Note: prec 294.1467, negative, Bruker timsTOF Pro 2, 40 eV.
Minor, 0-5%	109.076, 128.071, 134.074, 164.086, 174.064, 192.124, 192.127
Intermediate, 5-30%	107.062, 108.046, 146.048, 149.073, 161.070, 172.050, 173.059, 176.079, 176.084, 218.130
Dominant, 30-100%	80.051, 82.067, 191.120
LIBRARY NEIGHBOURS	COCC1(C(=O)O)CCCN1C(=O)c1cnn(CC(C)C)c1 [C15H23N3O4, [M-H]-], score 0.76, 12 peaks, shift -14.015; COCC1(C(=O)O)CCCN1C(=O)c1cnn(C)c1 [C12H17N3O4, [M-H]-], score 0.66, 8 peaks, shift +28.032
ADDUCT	[M-H]-
FORMULA	C14H21N3O4
FRAGMENTS	191.120 C11H15N2O-, 176.084 C9H10N3O-, 149.073 C8H9N2O-, 82.067 C5H8N-, 80.051 C5H6N-
SMILES	C(C)Cn1cc(C(=O)N2CCCC2(COC)C(=O)O)cn1
